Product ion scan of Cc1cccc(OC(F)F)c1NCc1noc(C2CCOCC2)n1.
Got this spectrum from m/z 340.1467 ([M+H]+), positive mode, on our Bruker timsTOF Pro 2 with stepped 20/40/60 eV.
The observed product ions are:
91.0550 -> 46
117.0578 -> 11 = C8H7N+
118.0653 -> 16 = C8H8N+
138.0719 -> 11
146.0605 -> 36 = C9H8NO+
160.0875 -> 26
161.0809 -> 8
166.0669 -> 100
186.0731 -> 45 = C9H10F2NO+
228.0949 -> 9 = C10H12F2N3O+
272.1402 -> 24
300.1353 -> 21 = C16H18N3O3+
